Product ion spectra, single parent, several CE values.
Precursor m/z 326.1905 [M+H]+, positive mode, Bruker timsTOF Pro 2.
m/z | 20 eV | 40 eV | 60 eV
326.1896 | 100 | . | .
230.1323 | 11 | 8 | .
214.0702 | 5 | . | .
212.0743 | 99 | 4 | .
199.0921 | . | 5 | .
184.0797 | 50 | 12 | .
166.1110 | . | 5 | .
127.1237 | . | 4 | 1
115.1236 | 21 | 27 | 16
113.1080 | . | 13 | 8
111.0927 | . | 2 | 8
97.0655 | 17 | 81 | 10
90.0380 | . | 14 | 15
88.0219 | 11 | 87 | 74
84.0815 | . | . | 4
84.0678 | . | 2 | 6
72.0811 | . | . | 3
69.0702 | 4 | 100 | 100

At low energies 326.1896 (C16H28N3O2S+) dominates the spectrum; 69.0702 (C5H9+) does so at high energies.
1. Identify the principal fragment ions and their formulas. 230.1323 C10H20N3OS+, 212.0743 C10H14NO2S+, 184.0797 C9H14NOS+, 115.1236 C6H15N2+, 113.1080 C6H13N2+, 97.0655 C6H9O+, 90.0380 C3H8NS+, 88.0219 C3H6NS+
2. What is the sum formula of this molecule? C16H27N3O2S
3. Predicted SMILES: CCN1CCN(C(=O)C2CSCN2C(=O)C2CCCC2)CC1
